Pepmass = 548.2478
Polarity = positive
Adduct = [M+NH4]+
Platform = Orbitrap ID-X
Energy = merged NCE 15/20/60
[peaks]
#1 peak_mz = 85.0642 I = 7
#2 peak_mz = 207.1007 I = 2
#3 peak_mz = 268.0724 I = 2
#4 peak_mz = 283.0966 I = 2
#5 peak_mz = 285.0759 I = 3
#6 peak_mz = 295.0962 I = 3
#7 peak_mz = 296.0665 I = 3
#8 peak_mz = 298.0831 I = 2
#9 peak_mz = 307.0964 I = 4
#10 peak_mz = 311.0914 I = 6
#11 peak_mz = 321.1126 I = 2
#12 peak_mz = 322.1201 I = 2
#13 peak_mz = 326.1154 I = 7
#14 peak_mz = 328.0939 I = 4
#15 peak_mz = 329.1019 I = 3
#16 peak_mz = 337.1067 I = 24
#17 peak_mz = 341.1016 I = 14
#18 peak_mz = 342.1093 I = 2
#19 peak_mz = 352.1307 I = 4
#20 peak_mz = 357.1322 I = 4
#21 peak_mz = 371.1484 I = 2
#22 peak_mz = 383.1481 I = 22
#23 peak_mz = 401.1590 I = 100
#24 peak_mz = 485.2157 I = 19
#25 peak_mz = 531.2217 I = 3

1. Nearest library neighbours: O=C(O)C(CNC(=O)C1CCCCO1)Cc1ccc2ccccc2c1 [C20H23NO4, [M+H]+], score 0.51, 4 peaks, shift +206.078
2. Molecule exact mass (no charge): 530.2152
3. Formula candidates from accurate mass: C16H35ClN10O6S (-2.0 ppm), C28H34O10 (-2.3 ppm), C24H39ClN4O3S2 (-2.3 ppm), C23H31FN10S2 (-3.6 ppm), C23H40ClFO8S (+4.4 ppm); 208 CHNOPSFCl formulas within 5 ppm
4. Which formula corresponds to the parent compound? C28H34O10
5. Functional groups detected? lactone; alcohol; methoxy; benzene ring
6. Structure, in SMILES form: COc1cc2c(c(OC)c1OC)-c1c3cc4c(c1OCC(C)C(C)(O)C(=O)OC2C(C)(O)C(C)C3)OCO4
7. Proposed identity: Gomisin D
